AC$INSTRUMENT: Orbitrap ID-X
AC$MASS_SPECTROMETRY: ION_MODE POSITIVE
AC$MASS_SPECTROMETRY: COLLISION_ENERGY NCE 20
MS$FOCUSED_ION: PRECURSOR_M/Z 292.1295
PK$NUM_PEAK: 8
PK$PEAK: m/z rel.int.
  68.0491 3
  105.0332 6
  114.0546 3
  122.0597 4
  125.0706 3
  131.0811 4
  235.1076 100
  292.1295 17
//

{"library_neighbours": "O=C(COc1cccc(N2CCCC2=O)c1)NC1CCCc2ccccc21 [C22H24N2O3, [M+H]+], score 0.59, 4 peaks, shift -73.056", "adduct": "[M+H]+", "candidate_formulas": "C14H17N3O4 (+1.1 ppm), C9H20F3N3O2S (-2.1 ppm), C11H18FN3O5 (-2.8 ppm); 13 CHNOPSFCl formulas within 5 ppm", "formula": "C14H17N3O4", "diagnostic_ions": "105.0332 = benzoyl", "rdbe": "8", "smiles": "N1(C(=O)CN)CC(NC(=O)c2ccccc2)CC1C(=O)O", "name": "Danegaptide"}
